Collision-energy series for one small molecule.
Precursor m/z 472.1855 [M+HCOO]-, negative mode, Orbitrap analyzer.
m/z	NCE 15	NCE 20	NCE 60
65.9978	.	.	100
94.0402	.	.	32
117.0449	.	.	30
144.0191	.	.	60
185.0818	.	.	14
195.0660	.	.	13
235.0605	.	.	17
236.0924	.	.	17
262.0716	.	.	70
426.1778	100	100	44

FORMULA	C22H21N9O
NAME	N-PHENYL-6-{4-[4-(PYRIMIDIN-2-YL)PIPERAZINE-1-CARBONYL]-1H-IMIDAZOL-1-YL}PYRIMIDIN-4-AMINE
SMILES	O=C(c1cn(-c2cc(Nc3ccccc3)ncn2)cn1)N1CCN(c2ncccn2)CC1
